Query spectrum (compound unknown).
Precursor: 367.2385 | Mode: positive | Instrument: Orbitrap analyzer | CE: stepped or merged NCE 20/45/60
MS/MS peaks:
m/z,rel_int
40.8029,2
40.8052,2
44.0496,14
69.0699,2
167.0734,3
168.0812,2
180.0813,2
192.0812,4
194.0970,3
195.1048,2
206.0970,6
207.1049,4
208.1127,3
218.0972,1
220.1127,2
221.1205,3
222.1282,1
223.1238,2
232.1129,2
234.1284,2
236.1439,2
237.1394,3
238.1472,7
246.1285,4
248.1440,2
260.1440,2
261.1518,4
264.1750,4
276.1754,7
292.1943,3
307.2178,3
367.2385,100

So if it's [M+H]+, the molecule itself is 367.2385 - 1.0073 = 366.2312 Da.
There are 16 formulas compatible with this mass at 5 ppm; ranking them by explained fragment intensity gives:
C23H30N2O2 +1.4 ppm, 87%
C14H32FN6O2P +1.0 ppm, 64%
C13H28F2N8O2 +2.4 ppm, 64%
Fragments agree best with C23H30N2O2, which has 10 rings plus double bonds and a +1.4 ppm error.
What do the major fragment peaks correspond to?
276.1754 C20H22N+, loss of C3H9NO2
264.1750 C19H22N+, loss of C4H9NO2
261.1518 C19H19N+, loss of C4H12NO2
246.1285 C18H16N+, loss of C5H15NO2
238.1472 C16H18N2+, loss of C7H13O2
237.1394 C16H17N2+, loss of C7H14O2
207.1049 C15H13N+, loss of C8H18NO2
206.0970 C15H12N+, loss of C8H19NO2
44.0496 C2H6N+, loss of C21H25NO2
Observed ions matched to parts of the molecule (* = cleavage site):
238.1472 *c1[nH]c2cccc3c2c1CC1C3C(*)C(C)CN1C
237.1394 *c1[nH]c2cccc3c2c1CC1C3C(*)C(C)CN1C
Predicted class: Clavines and derivatives
Usual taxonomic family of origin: Trichocomaceae
Record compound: Fumigaclavine C [C23H30N2O2] C=CC(C)(C)c1[nH]c2cccc3c2c1CC1C3C(OC(C)=O)C(C)CN1C
